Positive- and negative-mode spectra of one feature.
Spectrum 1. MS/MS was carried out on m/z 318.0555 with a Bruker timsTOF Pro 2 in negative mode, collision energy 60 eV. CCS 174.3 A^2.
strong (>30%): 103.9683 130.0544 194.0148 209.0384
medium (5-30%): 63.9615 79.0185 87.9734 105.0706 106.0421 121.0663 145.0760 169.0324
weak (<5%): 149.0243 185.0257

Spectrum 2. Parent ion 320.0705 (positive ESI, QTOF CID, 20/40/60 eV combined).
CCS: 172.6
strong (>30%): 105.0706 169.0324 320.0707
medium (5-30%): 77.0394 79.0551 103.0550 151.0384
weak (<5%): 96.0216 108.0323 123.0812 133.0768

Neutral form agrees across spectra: 319.0628 from 318.0555 as [M-H]-; 319.0632 from 320.0705 as [M+H]+.
Q: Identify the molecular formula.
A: C14H13N3O4S
Q: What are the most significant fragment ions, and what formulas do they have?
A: from the [M+H]+ precursor, 169.0324 C8H9O2S+, 105.0706 C8H9+, 103.0550 C8H7+, 79.0551 C6H7+, 77.0394 C6H5+
Q: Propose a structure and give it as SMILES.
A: CCc1cccc(S(=O)(=O)Nc2nnc(-c3ccco3)o2)c1
Q: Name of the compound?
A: 3-ethyl-N-[5-(furan-2-yl)-1,3,4-oxadiazol-2-yl]benzene-1-sulfonamide
